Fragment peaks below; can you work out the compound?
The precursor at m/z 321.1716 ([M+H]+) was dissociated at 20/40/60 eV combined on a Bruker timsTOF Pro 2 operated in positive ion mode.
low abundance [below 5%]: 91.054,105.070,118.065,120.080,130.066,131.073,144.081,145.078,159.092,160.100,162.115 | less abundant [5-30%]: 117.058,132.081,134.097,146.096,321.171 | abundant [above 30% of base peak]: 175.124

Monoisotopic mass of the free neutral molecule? 320.1637. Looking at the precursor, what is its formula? C19H21N4O+. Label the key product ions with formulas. 175.124 C11H15N2+; 146.096 C10H12N+; 144.081 C10H10N+; 134.097 C9H12N+; 132.081 C9H10N+; 118.065 C8H8N+; 117.058 C8H7N+; 91.054 C7H7+. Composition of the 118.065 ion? C8H8N+. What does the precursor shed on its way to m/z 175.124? C8H6N2O. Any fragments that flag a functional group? 91.054 = benzyl/tropylium. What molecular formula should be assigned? C19H20N4O. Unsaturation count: 12. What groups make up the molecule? tertiary amine, aniline nitrogen, benzene ring. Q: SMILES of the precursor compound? CN1CCN(Cc2nnc(-c3ccccc3)o2)Cc2ccccc21.
